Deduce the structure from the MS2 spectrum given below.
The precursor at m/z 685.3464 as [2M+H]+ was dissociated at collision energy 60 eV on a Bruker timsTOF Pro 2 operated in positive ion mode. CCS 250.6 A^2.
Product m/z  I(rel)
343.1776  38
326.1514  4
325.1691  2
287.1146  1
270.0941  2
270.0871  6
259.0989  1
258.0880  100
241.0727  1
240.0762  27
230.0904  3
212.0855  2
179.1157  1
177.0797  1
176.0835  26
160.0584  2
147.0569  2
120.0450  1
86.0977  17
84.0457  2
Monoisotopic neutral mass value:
342.1692
Calculated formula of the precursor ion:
C36H45N8O6+
Based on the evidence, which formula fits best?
C18H22N4O3
SMILES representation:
CC(C)CN1CC(C(=O)NCc2nc3ccccc3c(=O)[nH]2)CC1=O
